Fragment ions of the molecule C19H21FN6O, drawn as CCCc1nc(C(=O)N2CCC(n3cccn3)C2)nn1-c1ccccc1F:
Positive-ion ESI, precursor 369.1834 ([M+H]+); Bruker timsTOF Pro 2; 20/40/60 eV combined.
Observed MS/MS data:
**intense, over 30%** 135.0360	232.0892 [C12H11FN3O+]	301.1468 [C16H18FN4O+]	369.1842 [C19H22FN6O+]
**moderate, 5 to 30%** 83.0298	95.0299 [C6H4F+]	163.0311	250.1001 [C15H12N3O+]
**faint, up to 5%** 96.0451 [C5H6NO+]	123.0361	206.1097 [C11H13FN3+]
CCS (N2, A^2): 187.7
